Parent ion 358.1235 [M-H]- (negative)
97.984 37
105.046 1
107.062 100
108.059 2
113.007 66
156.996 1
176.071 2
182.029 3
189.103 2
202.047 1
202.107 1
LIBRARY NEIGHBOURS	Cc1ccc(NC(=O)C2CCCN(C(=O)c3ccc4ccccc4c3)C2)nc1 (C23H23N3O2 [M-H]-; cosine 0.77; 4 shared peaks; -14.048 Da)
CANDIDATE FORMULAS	C18H21N3O3S (+1.2 ppm), C13H21F4N3O2S (+4.8 ppm), C15H31Cl2NS2 (+9.1 ppm), C15H17N7O4 (-9.5 ppm); 79 CHNOPSFCl formulas within 10 ppm
FORMULA	C18H21N3O3S
FRAGMENTS	182.029 C8H8NO2S-, 113.007 C5H5OS-, 107.062 C6H7N2-
SMILES	COc1csc(C(=O)N2CCCC(C(=O)Nc3ccc(C)cn3)C2)c1
INSTRUMENT	Bruker timsTOF Pro 2
COLLISION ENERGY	40 eV
CCS	185.5
